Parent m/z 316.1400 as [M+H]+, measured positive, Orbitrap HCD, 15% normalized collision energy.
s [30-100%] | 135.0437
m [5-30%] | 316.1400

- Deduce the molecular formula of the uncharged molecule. C15H17N5O3
- Report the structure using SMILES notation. O=c1nc(N2CCN(Cc3ccc4c(c3)OCO4)CC2)cn[nH]1
